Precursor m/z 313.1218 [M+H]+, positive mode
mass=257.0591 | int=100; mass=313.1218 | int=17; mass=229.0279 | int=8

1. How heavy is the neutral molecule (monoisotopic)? 312.1144
2. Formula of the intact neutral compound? C14H20N2O4S
3. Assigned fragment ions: 257.0591 C10H13N2O4S+; 229.0279 C8H9N2O4S+
4. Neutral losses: C4H8 (butene) to 257.0591
5. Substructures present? ester; carbamate; thiazole
6. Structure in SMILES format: CCOC(=O)c1nc2c(s1)CN(C(=O)OC(C)(C)C)CC2
7. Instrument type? Orbitrap ID-X
8. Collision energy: 15% (normalized)
